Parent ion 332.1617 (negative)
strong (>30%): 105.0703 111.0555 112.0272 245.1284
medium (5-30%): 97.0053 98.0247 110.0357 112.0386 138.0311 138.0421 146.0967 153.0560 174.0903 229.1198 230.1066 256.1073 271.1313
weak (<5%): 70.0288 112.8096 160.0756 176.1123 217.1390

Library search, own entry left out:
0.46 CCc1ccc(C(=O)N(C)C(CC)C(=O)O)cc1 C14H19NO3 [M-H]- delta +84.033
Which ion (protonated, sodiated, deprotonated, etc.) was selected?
[M+HCOO]-
Molecular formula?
C16H21N3O2
Determine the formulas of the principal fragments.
138.0311 C5H4N3O2-; 111.0555 C5H7N2O-; 105.0703 C8H9-
Write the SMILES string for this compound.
Cc1cc(C)cc(C(C)NC(=O)Nc2c(C)noc2C)c1
Instrument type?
Bruker timsTOF Pro 2
Which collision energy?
40 eV
Collision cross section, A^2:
185.6
